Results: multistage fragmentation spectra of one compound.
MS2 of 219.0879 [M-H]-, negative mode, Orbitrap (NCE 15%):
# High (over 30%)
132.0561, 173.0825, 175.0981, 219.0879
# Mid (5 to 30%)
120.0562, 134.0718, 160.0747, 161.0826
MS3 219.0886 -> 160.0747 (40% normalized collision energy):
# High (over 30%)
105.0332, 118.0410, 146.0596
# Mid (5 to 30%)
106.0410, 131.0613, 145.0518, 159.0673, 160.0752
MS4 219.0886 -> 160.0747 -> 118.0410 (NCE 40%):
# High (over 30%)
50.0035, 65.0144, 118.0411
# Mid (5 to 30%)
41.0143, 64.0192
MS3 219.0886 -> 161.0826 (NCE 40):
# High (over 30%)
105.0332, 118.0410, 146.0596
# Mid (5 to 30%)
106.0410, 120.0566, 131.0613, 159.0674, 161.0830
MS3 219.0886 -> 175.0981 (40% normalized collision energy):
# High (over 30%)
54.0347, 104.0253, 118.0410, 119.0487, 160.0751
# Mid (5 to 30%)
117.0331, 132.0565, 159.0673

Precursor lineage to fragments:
C10H11N4O2- -(C2H3O2)-> C8H8N4- -(C2H4N)-> C6H4N3-
C10H11N4O2- -(C2H2O2)-> C8H9N4-
C10H11N4O2- -(CO2)-> C9H11N4-
{"formula": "C10H12N4O2", "smiles": "Cc1nn(C)cc1-c1ccn(CC(=O)O)n1"}
